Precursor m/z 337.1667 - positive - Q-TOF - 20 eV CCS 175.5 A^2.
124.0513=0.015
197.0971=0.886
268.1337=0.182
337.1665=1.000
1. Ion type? [M+H]+
2. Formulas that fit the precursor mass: C19H20N4O2 (+2.4 ppm), C15H28O6S (-3.7 ppm), C15H26ClFN2O3 (-6.5 ppm); 43 CHNOPSFCl formulas within 10 ppm
3. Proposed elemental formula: C19H20N4O2
4. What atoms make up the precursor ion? C19H21N4O2+
5. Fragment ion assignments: 268.1337 C17H18NO2+, 197.0971 C14H13O+
6. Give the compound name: N-({3'-methoxy-[1,1'-biphenyl]-4-yl}methyl)-3-(1H-1,2,4-triazol-1-yl)propanamide
7. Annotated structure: c1ccc(-c2ccc(CNC(=O)CCn3cncn3)cc2)cc1OC
